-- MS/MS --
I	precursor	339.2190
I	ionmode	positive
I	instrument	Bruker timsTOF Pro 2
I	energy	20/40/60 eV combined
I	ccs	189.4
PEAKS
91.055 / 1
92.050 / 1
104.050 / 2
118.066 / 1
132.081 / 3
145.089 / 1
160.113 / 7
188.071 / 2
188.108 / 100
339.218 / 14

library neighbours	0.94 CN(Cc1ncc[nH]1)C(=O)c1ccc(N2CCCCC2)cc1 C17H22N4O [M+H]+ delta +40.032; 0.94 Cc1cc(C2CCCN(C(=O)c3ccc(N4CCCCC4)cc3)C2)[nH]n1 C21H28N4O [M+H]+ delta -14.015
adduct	[M+H]+
formula	C20H26N4O
name	3-(1H-imidazol-2-yl)-1-[4-(piperidin-1-yl)benzoyl]piperidine
smiles	O=C(c1ccc(N2CCCCC2)cc1)N1CCCC(c2ncc[nH]2)C1
